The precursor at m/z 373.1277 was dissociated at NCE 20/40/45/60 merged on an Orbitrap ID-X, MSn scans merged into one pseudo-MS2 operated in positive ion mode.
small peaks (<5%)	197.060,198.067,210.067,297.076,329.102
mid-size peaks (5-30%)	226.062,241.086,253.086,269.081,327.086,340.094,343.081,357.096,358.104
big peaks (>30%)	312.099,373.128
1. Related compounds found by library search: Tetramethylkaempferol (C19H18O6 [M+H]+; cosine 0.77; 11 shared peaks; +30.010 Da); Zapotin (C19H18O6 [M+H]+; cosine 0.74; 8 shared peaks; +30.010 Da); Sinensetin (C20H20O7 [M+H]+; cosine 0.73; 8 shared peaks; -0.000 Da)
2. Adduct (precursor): [M+H]+
3. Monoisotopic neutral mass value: 372.1209
4. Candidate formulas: C20H20O7 (-1.3 ppm), C16H25ClN4S2 (-1.3 ppm), C14H29O5PS2 (+2.7 ppm), C14H25ClO9 (+4.6 ppm), C22H14F2N4 (+4.8 ppm); 62 CHNOPSFCl formulas within 5 ppm
5. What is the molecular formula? C20H20O7
6. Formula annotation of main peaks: 358.104 C19H18O7+, 357.096 C19H17O7+, 343.081 C18H15O7+, 340.094 C19H16O6+, 329.102 C18H17O6+, 327.086 C18H15O6+, 312.099 C18H16O5+, 297.076 C17H13O5+
7. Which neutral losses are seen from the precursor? CH3 (a methyl radical) to 358.104
8. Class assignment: Phenylpropanoids and polyketides / Flavonoids
9. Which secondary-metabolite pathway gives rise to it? Shikimates and Phenylpropanoids / Flavonoids / Flavonols
10. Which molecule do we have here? Quercetin pentamethyl ether
11. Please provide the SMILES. COc1c(-c2ccc(OC)c(OC)c2)oc2cc(OC)cc(OC)c2c1=O
